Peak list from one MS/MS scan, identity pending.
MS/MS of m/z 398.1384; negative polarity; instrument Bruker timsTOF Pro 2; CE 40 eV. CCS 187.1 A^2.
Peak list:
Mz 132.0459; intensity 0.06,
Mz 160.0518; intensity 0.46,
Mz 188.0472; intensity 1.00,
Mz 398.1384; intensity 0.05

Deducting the [M-H]- adduct from the precursor gives 398.1384 + 1.0073 = 399.1457 Da.
Formula: C20H22ClN5O2, -1.3 ppm, RDBE 12 (one of 123 candidates at 10 ppm).
The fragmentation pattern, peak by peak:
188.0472 C9H6N3O2-, loss of C11H15ClN2
160.0518 C8H6N3O-, loss of C12H15ClN2O
Interpreted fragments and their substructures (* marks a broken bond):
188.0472 *C(=O)Cc1c(C)[nH]c2ccnn2c1=O
160.0518 *Cc1c(C)[nH]c2ccnn2c1=O
ID: Cc1[nH]c2ccnn2c(=O)c1CC(=O)N1CCCN(c2ccccc2Cl)CC1  FORMULA: C20H22ClN5O2
